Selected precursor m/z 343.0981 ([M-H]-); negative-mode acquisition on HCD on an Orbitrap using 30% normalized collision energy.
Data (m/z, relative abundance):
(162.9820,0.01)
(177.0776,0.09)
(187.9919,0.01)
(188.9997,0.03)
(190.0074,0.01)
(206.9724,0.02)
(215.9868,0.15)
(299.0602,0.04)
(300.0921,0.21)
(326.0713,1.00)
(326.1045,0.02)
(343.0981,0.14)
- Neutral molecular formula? C15H16N6O2S
- Can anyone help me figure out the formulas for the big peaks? 326.0713 C15H12N5O2S-; 300.0921 C14H14N5OS-; 299.0602 C14H11N4O2S-; 215.9868 C9H2N3O2S-
- Translate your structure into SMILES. CCn1nc(C)cc1C(=O)Nc1nc(-c2c[nH]c(C(N)=O)c2)cs1
